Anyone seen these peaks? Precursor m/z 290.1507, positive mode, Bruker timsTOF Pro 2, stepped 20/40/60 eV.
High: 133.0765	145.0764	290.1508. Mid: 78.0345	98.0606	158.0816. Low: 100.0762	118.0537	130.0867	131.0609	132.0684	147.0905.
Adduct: [M+H]+. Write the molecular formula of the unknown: C15H19N3O3. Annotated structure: COC(=O)C1CN(Cc2c(C)nc3ccccn23)CCO1.
